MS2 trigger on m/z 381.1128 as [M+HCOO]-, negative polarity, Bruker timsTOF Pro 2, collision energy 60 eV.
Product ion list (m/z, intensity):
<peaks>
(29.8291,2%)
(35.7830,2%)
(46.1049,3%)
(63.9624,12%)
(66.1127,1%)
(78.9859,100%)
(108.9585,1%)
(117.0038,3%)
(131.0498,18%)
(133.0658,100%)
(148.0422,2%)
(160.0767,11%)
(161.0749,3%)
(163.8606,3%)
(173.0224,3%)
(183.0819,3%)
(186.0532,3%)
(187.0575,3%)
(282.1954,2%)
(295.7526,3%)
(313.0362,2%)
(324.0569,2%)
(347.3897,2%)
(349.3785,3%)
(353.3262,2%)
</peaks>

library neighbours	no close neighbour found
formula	C16H20N2O4S
fragments	133.0658 C9H9O-; 131.0498 C9H7O-; 78.9859 CH3O2S-
smiles	Cc1c(CNC(=O)N2CCC(S(C)(=O)=O)C2)oc2ccccc12
name	3-methanesulfonyl-N-[(3-methyl-1-benzofuran-2-yl)methyl]pyrrolidine-1-carboxamide
